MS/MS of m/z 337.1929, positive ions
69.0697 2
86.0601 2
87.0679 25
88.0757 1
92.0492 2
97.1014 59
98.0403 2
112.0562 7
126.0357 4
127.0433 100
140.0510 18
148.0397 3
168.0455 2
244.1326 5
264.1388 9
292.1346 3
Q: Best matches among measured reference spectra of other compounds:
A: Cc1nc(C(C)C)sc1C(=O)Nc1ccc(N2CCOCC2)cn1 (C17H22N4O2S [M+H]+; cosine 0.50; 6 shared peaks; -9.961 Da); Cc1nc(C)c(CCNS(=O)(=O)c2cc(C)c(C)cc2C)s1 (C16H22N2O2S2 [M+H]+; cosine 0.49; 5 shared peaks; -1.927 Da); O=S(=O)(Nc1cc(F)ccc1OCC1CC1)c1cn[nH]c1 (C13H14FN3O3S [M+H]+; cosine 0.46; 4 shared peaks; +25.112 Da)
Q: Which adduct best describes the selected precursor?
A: [M+H]+
Q: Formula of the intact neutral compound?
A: C18H25FN2O3
Q: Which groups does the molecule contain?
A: amide; benzene ring; aryl fluoride
Q: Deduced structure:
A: CC1CCCC(C(=O)Nc2ccc(OCC(=O)N(C)C)cc2F)C1
Q: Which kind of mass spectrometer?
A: Bruker timsTOF Pro 2
Q: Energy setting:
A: 40 eV
Q: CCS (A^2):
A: 192.5
